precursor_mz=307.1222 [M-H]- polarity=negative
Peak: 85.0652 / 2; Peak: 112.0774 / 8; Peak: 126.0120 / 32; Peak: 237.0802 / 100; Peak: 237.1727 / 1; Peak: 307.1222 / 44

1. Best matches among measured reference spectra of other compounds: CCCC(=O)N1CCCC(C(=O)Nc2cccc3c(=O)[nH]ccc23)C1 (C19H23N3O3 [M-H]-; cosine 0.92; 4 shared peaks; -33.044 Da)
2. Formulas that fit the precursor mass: C16H21ClN2O2 (+1.0 ppm), C11H21ClF4N2O (+5.3 ppm), C9H20N6O4S (+9.1 ppm); 37 CHNOPSFCl formulas within 10 ppm
3. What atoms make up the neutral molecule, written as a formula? C16H21ClN2O2
4. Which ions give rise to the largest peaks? 237.0802 C12H14ClN2O-, 126.0120 C6H5ClN-, 112.0774 C6H10NO-
5. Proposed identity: 1-butanoyl-N-(3-chlorophenyl)piperidine-3-carboxamide
6. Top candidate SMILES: CCCC(=O)N1CCCC(C(=O)Nc2cccc(Cl)c2)C1
7. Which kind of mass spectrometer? Bruker timsTOF Pro 2
8. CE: 20/40/60 eV combined
9. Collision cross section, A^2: 177.4
